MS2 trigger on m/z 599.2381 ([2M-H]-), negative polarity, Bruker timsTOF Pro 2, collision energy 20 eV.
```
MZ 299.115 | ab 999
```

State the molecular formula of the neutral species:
C15H16N4O3
